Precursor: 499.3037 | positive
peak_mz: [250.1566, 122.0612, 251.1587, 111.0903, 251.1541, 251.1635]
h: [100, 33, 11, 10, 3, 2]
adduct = [2M+H]+
formula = C13H19N3O2
groups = amide, lactam
smiles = CCc1[nH]ccc1C(=O)N1CCNC(=O)CC1C
instrument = Bruker timsTOF Pro 2
collision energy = 20 eV
ccs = 207.2
